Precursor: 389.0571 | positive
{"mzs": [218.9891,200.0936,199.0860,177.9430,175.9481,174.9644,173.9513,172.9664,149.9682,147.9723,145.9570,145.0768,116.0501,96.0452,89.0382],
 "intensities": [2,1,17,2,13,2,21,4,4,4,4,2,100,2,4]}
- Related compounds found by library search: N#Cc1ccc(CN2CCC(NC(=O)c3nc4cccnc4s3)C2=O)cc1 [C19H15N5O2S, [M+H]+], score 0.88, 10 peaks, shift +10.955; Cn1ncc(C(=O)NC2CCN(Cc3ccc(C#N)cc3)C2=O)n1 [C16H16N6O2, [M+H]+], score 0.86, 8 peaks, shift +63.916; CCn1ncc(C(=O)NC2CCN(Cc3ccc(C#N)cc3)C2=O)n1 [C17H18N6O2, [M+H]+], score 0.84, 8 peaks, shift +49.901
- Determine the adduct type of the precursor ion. [M+H]+
- Formulas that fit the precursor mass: C18H14Cl2N4O2 (+1.1 ppm), C16H19Cl2N2O3P (-3.1 ppm), C18H16ClF3O2S (-3.5 ppm), C15H20Cl2F2O3S (+5.1 ppm), C8H17ClF3N4O6P (-7.2 ppm); 230 CHNOPSFCl formulas within 10 ppm
- Provide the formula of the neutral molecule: C18H14Cl2N4O2
- Exercise: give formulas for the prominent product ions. 199.0860 C12H11N2O+, 173.9513 C6H2Cl2NO+, 116.0501 C8H6N+
- In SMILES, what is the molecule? N#Cc1ccc(CN2CCC(NC(=O)c3c(Cl)cncc3Cl)C2=O)cc1
- MS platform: Bruker timsTOF Pro 2
- CE: 40 eV
- CCS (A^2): 193.1
